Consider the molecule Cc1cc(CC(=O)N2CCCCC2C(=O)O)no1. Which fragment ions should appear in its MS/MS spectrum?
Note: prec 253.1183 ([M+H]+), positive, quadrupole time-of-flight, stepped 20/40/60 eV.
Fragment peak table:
84.0818 94 C5H10N+
96.0448 24 C5H6NO+
110.0608 4 C6H8NO+
124.0406 3 C6H6NO2+
130.0870 16 C6H12NO2+
207.1137 100 C11H15N2O2+
235.1091 9 C12H15N2O3+
